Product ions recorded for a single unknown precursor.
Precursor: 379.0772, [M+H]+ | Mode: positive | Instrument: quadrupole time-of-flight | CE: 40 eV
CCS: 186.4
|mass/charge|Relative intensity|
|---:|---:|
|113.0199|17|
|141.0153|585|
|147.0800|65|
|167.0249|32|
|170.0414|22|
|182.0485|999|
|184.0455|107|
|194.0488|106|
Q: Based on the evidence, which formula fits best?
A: C17H13ClF2N4O2
Q: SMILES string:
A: c1cc(C(=O)NCC(=O)Nc2nc3cc(Cl)ccc3n2C)c(F)cc1F
Q: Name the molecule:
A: N-(5-chloro-1-methyl-1H-1,3-benzodiazol-2-yl)-2-[(2,4-difluorophenyl)formamido]acetamide
